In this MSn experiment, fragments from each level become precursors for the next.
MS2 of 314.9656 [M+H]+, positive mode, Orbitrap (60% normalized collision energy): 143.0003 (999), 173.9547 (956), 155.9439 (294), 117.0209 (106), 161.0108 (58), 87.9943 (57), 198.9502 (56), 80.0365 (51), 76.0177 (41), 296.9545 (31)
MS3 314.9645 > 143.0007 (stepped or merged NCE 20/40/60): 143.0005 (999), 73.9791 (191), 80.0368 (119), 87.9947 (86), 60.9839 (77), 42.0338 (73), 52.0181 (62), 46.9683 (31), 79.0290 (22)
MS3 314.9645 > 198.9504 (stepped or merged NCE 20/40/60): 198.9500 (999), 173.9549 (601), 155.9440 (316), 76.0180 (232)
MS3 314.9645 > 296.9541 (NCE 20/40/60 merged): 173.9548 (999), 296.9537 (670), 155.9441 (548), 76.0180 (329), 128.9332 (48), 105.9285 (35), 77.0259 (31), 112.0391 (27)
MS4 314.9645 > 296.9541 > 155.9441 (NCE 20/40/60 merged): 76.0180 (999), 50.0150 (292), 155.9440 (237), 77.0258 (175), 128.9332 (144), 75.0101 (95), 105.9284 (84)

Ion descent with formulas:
C10H9BrClN4O+ -(C5H5BrN2)-> C5H4ClN2O+
C10H9BrClN4O+ -(C4H5ClN2)-> C6H4BrN2O+
C10H9BrClN4O+ -(H2O)-> C10H7BrClN4+ -(C5H4ClN3)-> C5H3BrN+
What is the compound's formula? C10H8BrClN4O
In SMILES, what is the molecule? Cn1ncc(Cl)c1C(=O)Nc1ccc(Br)cn1
